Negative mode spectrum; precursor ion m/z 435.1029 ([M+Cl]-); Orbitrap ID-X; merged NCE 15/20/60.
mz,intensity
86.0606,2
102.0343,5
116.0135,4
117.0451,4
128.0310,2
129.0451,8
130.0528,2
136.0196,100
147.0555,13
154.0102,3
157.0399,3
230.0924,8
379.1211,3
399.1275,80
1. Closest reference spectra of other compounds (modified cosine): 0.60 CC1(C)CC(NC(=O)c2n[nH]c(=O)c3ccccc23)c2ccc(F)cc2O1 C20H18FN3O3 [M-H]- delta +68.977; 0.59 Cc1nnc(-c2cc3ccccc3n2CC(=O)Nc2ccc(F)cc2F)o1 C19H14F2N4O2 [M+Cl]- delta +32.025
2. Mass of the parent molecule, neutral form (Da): 400.1347
3. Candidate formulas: C17H31Cl2O4P (-0.5 ppm), C15H19ClF2N8O (-0.9 ppm), C20H18F2N4O3 (-3.0 ppm); 83 CHNOPSFCl formulas within 5 ppm
4. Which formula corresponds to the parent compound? C20H18F2N4O3
5. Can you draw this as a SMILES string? c1(NC(=O)Cn2nc(C(=O)N3CCOCC3)c3ccccc32)ccc(F)cc1F
6. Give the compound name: N-(2,4-DIFLUOROPHENYL)-2-[3-(MORPHOLINE-4-CARBONYL)-1H-INDAZOL-1-YL]ACETAMIDE
